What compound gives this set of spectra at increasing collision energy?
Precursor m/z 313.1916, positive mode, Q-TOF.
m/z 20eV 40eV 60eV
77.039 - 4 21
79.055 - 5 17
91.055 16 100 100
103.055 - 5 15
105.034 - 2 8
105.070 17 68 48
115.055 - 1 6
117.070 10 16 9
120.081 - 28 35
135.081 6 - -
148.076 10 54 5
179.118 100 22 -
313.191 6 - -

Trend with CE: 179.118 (C10H15N2O+) dominant early, 91.055 (C7H7+) dominant late.
1. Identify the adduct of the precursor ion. [M+H]+
2. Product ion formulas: 179.118 C10H15N2O+, 148.076 C9H10NO+, 120.081 C8H10N+, 117.070 C9H9+, 105.070 C8H9+, 103.055 C8H7+, 91.055 C7H7+, 79.055 C6H7+
3. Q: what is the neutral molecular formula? C19H24N2O2
4. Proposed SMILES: CNC(=O)c1ccc(CN(C)C(CCO)c2ccccc2)cc1
